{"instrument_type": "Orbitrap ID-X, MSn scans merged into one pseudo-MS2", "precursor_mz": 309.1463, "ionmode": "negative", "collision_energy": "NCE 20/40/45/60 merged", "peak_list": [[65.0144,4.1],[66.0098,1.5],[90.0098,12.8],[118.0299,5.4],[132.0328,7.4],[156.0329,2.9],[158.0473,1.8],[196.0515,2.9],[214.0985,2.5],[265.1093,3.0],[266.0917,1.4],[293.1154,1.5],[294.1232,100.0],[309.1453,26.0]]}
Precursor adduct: [M-H]-
Calculate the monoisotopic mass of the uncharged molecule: 310.1542
Any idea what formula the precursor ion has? C16H17N6O-
Assign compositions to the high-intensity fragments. 294.1232 C15H14N6O-
Give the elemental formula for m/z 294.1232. C15H14N6O-
What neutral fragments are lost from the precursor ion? CH3 (a methyl radical) to 294.1232
Write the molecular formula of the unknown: C16H18N6O
Substructure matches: methoxy, aniline nitrogen, benzene ring, pyrrolidine, pyrazole, pyrimidine
Enter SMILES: COc1ccc(Nc2nc(N3CCCC3)nc3[nH]ncc23)cc1
